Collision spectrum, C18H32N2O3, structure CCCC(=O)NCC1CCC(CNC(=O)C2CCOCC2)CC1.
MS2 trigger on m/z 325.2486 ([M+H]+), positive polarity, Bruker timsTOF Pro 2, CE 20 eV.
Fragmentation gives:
**>30%** 213.197 [C12H25N2O+], 255.207 [C14H27N2O2+], 325.249 [C18H33N2O3+]
**5-30%** 126.129 [C8H16N+], 196.171 [C12H22NO+], 238.181 [C14H24NO2+]
**<5%** 85.066 [C5H9O+], 143.155 [C8H19N2+]
Ion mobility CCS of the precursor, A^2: 185.9
